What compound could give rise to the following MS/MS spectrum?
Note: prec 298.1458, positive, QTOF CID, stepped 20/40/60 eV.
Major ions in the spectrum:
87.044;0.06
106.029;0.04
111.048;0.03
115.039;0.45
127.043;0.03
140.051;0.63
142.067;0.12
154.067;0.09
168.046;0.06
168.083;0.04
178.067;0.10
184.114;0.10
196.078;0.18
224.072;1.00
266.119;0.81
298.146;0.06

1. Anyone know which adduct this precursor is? [M+H]+
2. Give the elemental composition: C15H20FNO4
3. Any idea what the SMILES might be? COC(=O)CCC(=O)N(c1ccc(OC)c(F)c1)C(C)C
